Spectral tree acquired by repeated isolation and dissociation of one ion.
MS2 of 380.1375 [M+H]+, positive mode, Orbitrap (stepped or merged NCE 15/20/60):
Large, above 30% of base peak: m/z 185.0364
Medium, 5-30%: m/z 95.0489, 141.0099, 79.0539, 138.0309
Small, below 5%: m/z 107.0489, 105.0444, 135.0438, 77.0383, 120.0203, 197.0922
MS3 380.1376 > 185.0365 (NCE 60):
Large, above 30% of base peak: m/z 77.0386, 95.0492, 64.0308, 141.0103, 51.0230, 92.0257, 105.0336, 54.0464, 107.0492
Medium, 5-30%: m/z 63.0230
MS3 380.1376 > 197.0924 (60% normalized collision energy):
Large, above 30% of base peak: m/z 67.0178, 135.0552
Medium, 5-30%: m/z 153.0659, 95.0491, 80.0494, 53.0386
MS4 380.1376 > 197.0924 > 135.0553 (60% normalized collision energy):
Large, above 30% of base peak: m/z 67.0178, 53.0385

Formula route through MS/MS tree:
C18H23ClN3O4+ -(C9H13N3O2)-> C9H10ClO2+
Q: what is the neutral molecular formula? C18H22ClN3O4. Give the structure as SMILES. COc1cc(CNC(=O)c2n[nH]c3c2CC(C)OC3C)cc(Cl)c1OC.
